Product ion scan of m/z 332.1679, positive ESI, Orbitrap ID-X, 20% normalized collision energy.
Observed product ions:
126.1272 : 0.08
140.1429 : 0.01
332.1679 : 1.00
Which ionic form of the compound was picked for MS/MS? [M+H]+
Neutral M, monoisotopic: 331.1606
Best-matching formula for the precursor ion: C19H26NO2S+
Label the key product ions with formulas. 126.1272 C8H16N+
What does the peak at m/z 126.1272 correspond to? C8H16N+
The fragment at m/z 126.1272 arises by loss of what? C11H10O2S
Elemental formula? C19H25NO2S
DBE: 8
Groups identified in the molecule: sulfone, tertiary amine, benzene ring, piperidine
Give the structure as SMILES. CC1CCCN(C(C)CS(=O)(=O)c2ccc3ccccc3c2)C1
